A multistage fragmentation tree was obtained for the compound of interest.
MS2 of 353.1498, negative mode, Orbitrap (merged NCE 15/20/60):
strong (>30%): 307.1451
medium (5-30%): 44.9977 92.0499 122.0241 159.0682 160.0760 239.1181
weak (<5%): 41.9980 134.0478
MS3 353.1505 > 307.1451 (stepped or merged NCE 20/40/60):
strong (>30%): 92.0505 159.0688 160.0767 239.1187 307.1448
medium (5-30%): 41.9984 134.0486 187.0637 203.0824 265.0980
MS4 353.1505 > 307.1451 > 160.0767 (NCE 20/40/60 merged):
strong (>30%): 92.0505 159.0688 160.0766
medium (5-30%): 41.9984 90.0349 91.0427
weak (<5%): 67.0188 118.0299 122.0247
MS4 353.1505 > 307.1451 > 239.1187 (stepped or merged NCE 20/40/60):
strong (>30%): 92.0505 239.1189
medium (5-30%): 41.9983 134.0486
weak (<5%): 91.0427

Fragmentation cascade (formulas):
C20H21N2O4- -(CH2O2)-> C19H19N2O2- -(C9H9NO)-> C10H10NO-
C20H21N2O4- -(CH2O2)-> C19H19N2O2- -(C4H4O)-> C15H15N2O-
1. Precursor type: [M+HCOO]-
2. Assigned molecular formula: C19H20N2O2
3. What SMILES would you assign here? CC(NC(=O)c1ccc(NC(=O)C2CC2)cc1)c1ccccc1
